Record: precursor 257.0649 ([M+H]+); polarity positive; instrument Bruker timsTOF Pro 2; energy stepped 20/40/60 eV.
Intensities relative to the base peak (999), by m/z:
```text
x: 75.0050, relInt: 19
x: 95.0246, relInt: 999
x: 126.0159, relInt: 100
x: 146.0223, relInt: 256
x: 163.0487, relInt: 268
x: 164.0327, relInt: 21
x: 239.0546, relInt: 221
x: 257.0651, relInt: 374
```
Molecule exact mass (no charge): 256.0572
Formula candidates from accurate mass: C10H7F3N4O (+1.7 ppm), C7H17ClN4S2 (-2.7 ppm), C7H8F4N4O2 (-2.8 ppm), C13H6F2N4 (+6.1 ppm); 26 CHNOPSFCl formulas within 10 ppm
What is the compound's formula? C10H7F3N4O
Annotated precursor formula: C10H8F3N4O+
Fragment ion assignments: 163.0487 C6H6F3N2+; 146.0223 C6H3F3N+; 95.0246 C4H3N2O+
Connectivity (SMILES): FC(F)(F)c1ccnc(NC(=O)c2cc[nH]n2)c1
